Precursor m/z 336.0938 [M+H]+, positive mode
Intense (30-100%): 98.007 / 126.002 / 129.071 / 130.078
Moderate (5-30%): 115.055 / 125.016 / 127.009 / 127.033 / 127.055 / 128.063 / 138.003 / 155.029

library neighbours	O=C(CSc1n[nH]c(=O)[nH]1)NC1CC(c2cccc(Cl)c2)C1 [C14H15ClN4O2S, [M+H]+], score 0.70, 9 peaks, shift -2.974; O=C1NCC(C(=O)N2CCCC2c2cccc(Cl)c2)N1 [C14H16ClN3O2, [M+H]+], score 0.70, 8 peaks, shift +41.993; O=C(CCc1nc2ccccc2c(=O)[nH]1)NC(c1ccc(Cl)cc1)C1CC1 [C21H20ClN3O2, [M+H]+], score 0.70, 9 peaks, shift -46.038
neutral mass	335.0859
candidate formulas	C16H18ClN3OS (+1.8 ppm), C12H24Cl2FNO2S (-7.0 ppm), C8H17Cl2F2N7O (+7.6 ppm), C10H18Cl2F3N5 (-7.8 ppm); 80 CHNOPSFCl formulas within 10 ppm
formula	C16H18ClN3OS
fragments	130.078 C10H10+; 129.071 C10H9+; 126.002 C5H4NOS+; 125.016 C5H5N2S+; 98.007 C4H4NS+
smiles	NCCc1nc(C(=O)N2CCCC2c2ccccc2Cl)cs1
instrument	Bruker timsTOF Pro 2
collision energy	60 eV
ccs	174.5
